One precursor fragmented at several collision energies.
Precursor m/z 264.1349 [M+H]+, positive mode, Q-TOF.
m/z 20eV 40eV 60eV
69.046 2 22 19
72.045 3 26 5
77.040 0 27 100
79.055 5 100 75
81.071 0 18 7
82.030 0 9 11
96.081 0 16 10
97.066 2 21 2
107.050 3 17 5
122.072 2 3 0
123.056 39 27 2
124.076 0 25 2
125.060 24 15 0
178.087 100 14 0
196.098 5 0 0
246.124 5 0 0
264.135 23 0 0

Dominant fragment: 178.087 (C10H12NO2+) at low energy, 77.040 (C6H5+) at high energy.
FRAGMENTS	178.087 C10H12NO2+, 125.060 C7H9O2+, 124.076 C7H10NO+, 123.056 C6H7N2O+, 107.050 C7H7O+, 97.066 C6H9O+, 96.081 C6H10N+, 82.030 C4H4NO+
FORMULA	C13H17N3O3
SMILES	C(=O)(O)C12CC(NC(=O)CCn3cccn3)CC1C2
NAME	rac-(1R,3R,5R)-3-[3-(1H-pyrazol-1-yl)propanamido]bicyclo[3.1.0]hexane-1-carboxylic acid
